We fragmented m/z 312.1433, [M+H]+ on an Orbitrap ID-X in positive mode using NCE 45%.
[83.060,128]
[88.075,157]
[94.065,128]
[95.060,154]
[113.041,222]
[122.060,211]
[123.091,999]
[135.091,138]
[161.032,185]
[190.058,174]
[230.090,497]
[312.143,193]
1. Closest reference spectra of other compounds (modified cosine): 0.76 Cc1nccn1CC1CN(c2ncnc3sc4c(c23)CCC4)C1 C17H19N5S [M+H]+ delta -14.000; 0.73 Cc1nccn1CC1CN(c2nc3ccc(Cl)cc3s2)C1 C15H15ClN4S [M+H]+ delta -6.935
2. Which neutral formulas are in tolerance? C10H22ClN5O4 (0.0 ppm), C9H22N5O5P (+0.5 ppm), C14H16F3N5 (+0.8 ppm), C15H21NO6 (-2.8 ppm), C11H18ClN9 (-4.3 ppm); 10 CHNOPSFCl formulas within 5 ppm
3. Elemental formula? C14H16F3N5
4. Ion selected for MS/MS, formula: C14H17F3N5+
5. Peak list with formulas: 230.090 C10H11F3N3+, 161.032 C6H4F3N2+, 135.091 C8H11N2+
6. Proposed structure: Cc1nc(N2CC(Cn3ccnc3C)C2)cc(C(F)(F)F)n1
